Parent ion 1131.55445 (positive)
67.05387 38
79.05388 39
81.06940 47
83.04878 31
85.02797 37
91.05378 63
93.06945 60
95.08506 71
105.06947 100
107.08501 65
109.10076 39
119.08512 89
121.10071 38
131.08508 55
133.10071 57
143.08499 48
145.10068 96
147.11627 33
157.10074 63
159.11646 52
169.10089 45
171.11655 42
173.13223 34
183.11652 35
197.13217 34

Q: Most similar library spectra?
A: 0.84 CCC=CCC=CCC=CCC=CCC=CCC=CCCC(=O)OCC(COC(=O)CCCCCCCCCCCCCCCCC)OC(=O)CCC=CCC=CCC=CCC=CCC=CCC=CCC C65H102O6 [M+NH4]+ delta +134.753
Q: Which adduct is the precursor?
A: [M+H]+
Q: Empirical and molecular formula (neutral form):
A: C55H86O24
Q: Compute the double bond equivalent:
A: 13
Q: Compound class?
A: Terpene glycosides
Q: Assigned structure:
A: CC=C(C)C(=O)OC1C(O)C2(COC(C)=O)C(O)CC3(C)C(=CCC4C5(C)CCC(OC6OC(C(=O)O)C(OC7OC(CO)C(O)C(O)C7O)C(O)C6OC6OC(CO)C(O)C(O)C6O)C(C)(CO)C5CCC43C)C2CC1(C)C
Q: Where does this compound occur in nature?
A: Aesculus chinensis, Aesculus hippocastanum
Q: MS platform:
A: Orbitrap ID-X
Q: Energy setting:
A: NCE 60
